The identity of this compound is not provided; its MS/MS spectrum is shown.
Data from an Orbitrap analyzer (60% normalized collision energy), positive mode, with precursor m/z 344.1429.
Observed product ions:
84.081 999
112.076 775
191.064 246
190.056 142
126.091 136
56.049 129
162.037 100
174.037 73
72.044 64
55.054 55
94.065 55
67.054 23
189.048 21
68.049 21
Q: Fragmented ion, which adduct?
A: [M+H]+
Q: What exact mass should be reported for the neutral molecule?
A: 343.1354
Q: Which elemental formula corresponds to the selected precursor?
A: C18H22N3O2S+
Q: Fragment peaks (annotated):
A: 191.064 C10H11N2S+, 190.056 C10H10N2S+, 174.037 C10H8NS+, 162.037 C9H8NS+, 126.091 C7H12NO+, 112.076 C6H10NO+, 84.081 C5H10N+, 56.049 C3H6N+
Q: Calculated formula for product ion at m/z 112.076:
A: C6H10NO+
Q: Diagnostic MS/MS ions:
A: 84.081 = tetrahydropyridinium (piperidine type)
Q: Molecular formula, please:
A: C18H21N3O2S
Q: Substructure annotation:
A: amide, pyridine, piperidine, thiophene
Q: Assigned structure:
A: CC(=O)N1CCC(C(=O)NCc2ccnc(-c3cccs3)c2)CC1
